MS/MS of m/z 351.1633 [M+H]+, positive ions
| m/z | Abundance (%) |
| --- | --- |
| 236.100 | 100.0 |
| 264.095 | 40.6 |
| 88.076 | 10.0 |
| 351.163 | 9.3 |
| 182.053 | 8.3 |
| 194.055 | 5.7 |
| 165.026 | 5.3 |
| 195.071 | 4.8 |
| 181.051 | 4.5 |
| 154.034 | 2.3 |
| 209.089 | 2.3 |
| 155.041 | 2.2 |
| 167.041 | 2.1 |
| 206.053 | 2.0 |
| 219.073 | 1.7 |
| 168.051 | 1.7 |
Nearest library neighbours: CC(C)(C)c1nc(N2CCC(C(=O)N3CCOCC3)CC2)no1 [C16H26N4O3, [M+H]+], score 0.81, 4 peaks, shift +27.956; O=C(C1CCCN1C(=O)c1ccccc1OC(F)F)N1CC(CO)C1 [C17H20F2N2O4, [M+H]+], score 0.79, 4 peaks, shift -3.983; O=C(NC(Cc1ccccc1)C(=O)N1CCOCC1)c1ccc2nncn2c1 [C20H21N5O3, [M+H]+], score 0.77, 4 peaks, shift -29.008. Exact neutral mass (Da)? 350.1554. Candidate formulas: C17H20F2N4O2 (+1.7 ppm), C16H30O4S2 (-7.2 ppm), C11H25ClF2N4O4 (+8.0 ppm), C23H18N4 (+8.2 ppm), C15H28FN2O2PS (-9.4 ppm); 62 CHNOPSFCl formulas within 10 ppm. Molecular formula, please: C17H20F2N4O2. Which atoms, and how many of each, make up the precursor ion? C17H21F2N4O2+. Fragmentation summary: 264.095 C13H12F2N3O+, 236.100 C12H12F2N3+, 182.053 C8H6F2N3+, 165.026 C8H3F2N2+, 88.076 C4H10NO+. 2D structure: CC(C)C(Nc1cnc2cc(F)c(F)cc2n1)C(=O)N1CCOCC1. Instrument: Bruker timsTOF Pro 2. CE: stepped 20/40/60 eV. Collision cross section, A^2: 181.3.
